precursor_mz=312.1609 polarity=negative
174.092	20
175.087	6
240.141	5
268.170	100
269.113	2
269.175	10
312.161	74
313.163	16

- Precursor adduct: [M-H]-
- Formula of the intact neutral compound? C19H23NO3
- Formula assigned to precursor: C19H22NO3-
- Top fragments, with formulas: 268.170 C18H22NO-; 240.141 C16H18NO-; 174.092 C11H12NO-
- NEUTRAL_LOSSES: CO2 (carbon dioxide) to 268.170
- 2D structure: O=C(O)C1CN(C(=O)c2ccc(C3CCC3)cc2)CC1C1CC1
- Which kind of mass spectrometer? Bruker timsTOF Pro 2
- CE: stepped 20/40/60 eV
- CCS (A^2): 199.6
